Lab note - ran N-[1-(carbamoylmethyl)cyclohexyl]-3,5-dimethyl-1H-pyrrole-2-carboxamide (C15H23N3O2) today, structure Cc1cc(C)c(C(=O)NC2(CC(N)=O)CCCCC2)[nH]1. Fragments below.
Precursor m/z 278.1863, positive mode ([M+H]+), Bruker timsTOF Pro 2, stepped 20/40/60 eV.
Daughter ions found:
- big peaks, >30%: 98.097 [C6H12N+], 122.060 [C7H8NO+], 157.134 [C8H17N2O+], 261.162 [C15H21N2O2+]
- mid-size peaks, 5-30%: 77.039 [C6H5+], 81.069 [C6H9+], 94.065 [C6H8N+], 95.086 [C7H11+], 123.080 [C8H11O+], 140.108 [C8H14NO+], 219.148 [C13H19N2O+]
- small peaks, <5%: 67.054 [C5H7+], 79.054 [C6H7+], 93.057 [C6H7N+], 96.081 [C6H10N+]
CCS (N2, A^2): 164.6
